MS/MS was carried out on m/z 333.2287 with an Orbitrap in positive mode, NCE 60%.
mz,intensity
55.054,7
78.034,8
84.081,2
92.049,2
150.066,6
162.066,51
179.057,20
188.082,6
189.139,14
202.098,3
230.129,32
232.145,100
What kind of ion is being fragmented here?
[M+H]+
Composition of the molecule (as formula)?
C18H28N4O2
Peak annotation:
232.145 C13H18N3O+, 230.129 C13H16N3O+, 189.139 C12H17N2+, 188.082 C10H10N3O+, 162.066 C8H8N3O+, 150.066 C7H8N3O+, 78.034 C5H4N+, 55.054 C4H7+
Any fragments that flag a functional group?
84.081 = tetrahydropyridinium (piperidine type)
Index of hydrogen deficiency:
7
Molecular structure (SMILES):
CC1CCN(c2ccc(CNC(=O)N3CCC(O)CC3)cn2)CC1
